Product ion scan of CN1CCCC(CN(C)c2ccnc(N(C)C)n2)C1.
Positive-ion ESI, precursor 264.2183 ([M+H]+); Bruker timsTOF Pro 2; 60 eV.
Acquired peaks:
81.0453 18 C4H5N2+
95.0609 37
108.0557 18 C5H6N3+
109.0639 14 C5H7N3+
112.1128 13 C7H14N+
122.0718 100 C6H8N3+
124.0876 40 C6H10N3+
151.0980 13 C7H11N4+
CCS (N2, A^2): 163.0
